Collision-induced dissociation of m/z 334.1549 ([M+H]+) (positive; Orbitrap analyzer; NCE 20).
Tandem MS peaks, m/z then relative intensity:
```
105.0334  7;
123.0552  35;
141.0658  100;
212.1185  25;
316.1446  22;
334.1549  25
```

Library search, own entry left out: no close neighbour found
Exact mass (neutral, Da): 333.1477
Write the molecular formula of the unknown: C20H19N3O2
Main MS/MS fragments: 316.1446 C20H18N3O+, 212.1185 C13H14N3+, 123.0552 C6H7N2O+, 105.0334 C7H5O+
Structure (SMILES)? Cc1ccc(NC(=O)c2cc(C)n(C)n2)c(C(=O)c2ccccc2)c1
